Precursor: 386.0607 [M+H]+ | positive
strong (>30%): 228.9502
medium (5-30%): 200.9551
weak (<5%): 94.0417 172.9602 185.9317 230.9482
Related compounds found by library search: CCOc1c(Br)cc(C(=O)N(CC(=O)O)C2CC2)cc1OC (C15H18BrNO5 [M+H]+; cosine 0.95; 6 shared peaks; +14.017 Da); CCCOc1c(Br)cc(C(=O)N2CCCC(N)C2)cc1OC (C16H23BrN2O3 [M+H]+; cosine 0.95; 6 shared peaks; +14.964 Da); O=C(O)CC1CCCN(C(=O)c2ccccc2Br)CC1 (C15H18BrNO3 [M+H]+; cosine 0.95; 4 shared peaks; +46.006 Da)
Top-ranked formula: C16H20BrNO5
Which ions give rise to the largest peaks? 228.9502 C8H6BrO3+, 200.9551 C7H6BrO2+, 172.9602 C6H6BrO+
Give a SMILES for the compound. CCCOc1c(Br)cc(C(=O)N2CCCC2C(=O)O)cc1OC
What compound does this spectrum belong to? (2R)-1-(3-bromo-5-methoxy-4-propoxybenzoyl)pyrrolidine-2-carboxylic acid
MS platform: Bruker timsTOF Pro 2
Which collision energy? 40 eV
